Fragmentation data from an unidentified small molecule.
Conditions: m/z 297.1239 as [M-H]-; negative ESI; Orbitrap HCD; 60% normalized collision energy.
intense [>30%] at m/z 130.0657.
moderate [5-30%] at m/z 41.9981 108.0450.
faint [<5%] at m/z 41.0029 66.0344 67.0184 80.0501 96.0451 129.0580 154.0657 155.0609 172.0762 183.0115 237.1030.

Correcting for [M-H]-, the parent compound comes out at 297.1239 + 1.0073 = 298.1312 Da.
16 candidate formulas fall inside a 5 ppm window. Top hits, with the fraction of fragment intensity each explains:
C11H19N6O2P +1.6 ppm, 98%
C17H18N2O3 -1.9 ppm, 98%
C8H20FN6O3P -2.3 ppm, 98%
C10H15FN8O2 +3.3 ppm, 97%
Coverage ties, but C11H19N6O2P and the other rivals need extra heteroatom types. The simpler C17H18N2O3 is right (-1.9 ppm; RDBE 10).
Annotated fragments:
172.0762 C11H10NO-, loss of C6H7NO2
155.0609 C10H7N2-, loss of C7H10O3
130.0657 C9H8N-, loss of C8H9NO3
129.0580 C9H7N-, loss of C8H10NO3
108.0450 C6H6NO-, loss of C11H11NO2
41.9981 CNO-, loss of C16H17NO2; cyanate
Parts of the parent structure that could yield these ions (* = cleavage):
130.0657 *c1cc2cccc(C)c2[nH]1
129.0580 *c1cc2cccc(C)c2[nH]1
108.0450 *CC(N*)c1ccco1
The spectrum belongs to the C17H18N2O3 compound Cc1cccc2cc(C(=O)NC(COC)c3ccco3)[nH]c12.
